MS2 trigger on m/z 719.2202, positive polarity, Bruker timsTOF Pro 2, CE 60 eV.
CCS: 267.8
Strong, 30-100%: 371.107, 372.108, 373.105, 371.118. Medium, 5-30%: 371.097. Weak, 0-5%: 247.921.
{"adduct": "[2M+Na]+", "formula": "C17H18ClFN4O", "precursor_ion": "C34H36Cl2F2N8NaO2+"}
